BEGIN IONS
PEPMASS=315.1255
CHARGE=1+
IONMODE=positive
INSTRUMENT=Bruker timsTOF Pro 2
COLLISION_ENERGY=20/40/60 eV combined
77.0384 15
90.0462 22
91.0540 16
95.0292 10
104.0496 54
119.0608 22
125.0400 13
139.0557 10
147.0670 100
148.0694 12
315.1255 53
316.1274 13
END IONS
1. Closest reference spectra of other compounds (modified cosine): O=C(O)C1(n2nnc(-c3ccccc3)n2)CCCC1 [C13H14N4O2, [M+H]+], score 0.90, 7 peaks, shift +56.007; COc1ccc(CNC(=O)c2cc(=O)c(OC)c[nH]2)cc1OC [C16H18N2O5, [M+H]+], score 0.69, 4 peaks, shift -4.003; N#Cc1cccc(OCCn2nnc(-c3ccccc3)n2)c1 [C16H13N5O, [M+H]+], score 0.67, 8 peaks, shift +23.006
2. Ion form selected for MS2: [M+H]+
3. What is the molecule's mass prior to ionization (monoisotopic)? 314.1179
4. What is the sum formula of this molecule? C16H15FN4O2
5. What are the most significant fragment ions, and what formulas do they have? 147.0670 C7H7N4+, 139.0557 C8H8FO+, 125.0400 C7H6FO+, 95.0292 C6H4F+, 91.0540 C7H7+, 77.0384 C6H5+
6. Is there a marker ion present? 77.0384 = phenyl
7. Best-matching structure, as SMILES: OC(COc1ccccc1F)Cn1nnc(-c2ccccc2)n1
